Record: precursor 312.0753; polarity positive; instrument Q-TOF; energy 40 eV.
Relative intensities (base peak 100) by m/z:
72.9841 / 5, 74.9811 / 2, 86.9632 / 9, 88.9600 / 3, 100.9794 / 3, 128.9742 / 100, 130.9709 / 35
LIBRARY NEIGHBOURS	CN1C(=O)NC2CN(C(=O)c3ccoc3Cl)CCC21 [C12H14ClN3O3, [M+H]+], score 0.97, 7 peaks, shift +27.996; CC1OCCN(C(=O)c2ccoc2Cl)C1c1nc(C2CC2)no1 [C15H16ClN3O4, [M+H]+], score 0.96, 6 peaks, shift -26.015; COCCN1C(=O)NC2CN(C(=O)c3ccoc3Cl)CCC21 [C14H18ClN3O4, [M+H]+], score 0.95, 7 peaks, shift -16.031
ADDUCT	[M+H]+
CANDIDATE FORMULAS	C7H17F3N3O3PS (0.0 ppm), C13H14ClN3O4 (+2.4 ppm), C12H19Cl2NO4 (-3.5 ppm), C10H14FNO9 (+8.9 ppm); 60 CHNOPSFCl formulas within 10 ppm
FORMULA	C13H14ClN3O4
PRECURSOR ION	C13H15ClN3O4+
FRAGMENTS	128.9742 C5H2ClO2+, 72.9841 C3H2Cl+
SMILES	CCN1C(=O)C2CN(C(=O)c3ccoc3Cl)CCN2C1=O
